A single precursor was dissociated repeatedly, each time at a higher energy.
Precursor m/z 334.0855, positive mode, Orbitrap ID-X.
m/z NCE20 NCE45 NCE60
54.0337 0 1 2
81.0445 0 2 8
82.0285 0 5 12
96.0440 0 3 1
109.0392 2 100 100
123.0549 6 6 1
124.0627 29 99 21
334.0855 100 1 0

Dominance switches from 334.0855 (C15H16N3O4S+) to 109.0392 (C5H5N2O+) across the collision energy range.
- Which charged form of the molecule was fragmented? [M+H]+
- Give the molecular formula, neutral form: C15H15N3O4S
- Canonical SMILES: COc1ccc(NS(=O)(=O)c2ccc3c(c2)CC(=O)N3C)cn1
